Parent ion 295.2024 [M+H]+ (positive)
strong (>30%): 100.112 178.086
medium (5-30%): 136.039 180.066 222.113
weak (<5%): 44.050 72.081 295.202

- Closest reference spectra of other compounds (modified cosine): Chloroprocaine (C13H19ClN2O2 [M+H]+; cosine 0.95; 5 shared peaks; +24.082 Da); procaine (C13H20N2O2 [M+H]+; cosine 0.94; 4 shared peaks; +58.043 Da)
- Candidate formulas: C16H26N2O3 (+2.7 ppm), C14H31O4P (-3.0 ppm), C15H31ClO3 (-3.6 ppm); 6 CHNOPSFCl formulas within 5 ppm
- Composition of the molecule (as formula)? C16H26N2O3
- What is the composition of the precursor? C16H27N2O3+
- Annotate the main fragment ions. 222.113 C12H16NO3+; 178.086 C10H12NO2+; 100.112 C6H14N+
- Which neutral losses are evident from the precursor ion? C4H11N (diethylamine) to 222.113
- Class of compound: Benzenoids > Benzene and substituted derivatives > Benzoic acids and derivatives
- Compound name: proparacaine
- Structure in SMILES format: CCCOc1ccc(C(=O)OCCN(CC)CC)cc1N
- Instrument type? Orbitrap ID-X
- CE: NCE 30%
